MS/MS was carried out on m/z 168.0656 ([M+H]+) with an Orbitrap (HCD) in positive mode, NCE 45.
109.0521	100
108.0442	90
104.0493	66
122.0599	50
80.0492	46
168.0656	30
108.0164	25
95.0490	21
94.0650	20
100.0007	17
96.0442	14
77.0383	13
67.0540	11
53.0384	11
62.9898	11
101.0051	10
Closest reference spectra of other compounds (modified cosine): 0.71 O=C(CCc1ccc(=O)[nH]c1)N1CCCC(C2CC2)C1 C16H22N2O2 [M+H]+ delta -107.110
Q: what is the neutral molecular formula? C8H9NO3
Assign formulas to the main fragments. 122.0599 C7H8NO+, 109.0521 C6H7NO+, 108.0442 C6H6NO+, 104.0493 C7H6N+, 80.0492 C5H6N+
Proposed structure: O=C(O)CCc1ccc(=O)[nH]c1
